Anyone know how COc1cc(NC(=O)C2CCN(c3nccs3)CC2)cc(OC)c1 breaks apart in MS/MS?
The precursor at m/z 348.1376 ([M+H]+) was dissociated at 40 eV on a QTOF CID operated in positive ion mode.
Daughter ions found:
(86.0060 0.02) (113.0171 1.00) (115.0131 0.05) (139.0329 0.19) (151.0328 0.02) (154.0868 0.05) (165.0482 0.03) (166.0560 0.05) (167.0642 0.64) (169.0609 0.05) (177.0484 0.06) (195.0592 0.25)
Ion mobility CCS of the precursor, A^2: 186.8
